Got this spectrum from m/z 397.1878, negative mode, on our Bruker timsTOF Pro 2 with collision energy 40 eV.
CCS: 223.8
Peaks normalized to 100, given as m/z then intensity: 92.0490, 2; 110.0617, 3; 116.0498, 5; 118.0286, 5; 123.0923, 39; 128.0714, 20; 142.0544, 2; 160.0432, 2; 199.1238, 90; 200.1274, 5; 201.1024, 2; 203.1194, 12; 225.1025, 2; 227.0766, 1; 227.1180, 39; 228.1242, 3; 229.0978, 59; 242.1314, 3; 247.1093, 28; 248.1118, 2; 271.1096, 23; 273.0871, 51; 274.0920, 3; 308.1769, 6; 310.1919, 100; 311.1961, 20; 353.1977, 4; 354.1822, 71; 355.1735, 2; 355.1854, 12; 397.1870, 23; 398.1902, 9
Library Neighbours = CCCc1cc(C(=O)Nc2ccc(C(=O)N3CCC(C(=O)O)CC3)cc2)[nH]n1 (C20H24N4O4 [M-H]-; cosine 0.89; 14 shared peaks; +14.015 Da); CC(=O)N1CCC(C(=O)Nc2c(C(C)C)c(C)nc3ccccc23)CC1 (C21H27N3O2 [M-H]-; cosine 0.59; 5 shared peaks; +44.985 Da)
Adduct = [M-H]-
Candidate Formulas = C19H34ClF2O2P (-0.6 ppm), C21H26N4O4 (-0.8 ppm), C12H28FN8O4P (-1.1 ppm), C14H28F6N4S (+3.0 ppm), C13H28ClF5N6 (-8.4 ppm); 87 CHNOPSFCl formulas within 10 ppm
Formula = C21H26N4O4
Groups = carboxylic acid; amide; benzene ring; piperidine; pyrazole
Smiles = CC(C)(C)c1cc(C(=O)Nc2ccc(C(=O)N3CCC(C(=O)O)CC3)cc2)[nH]n1
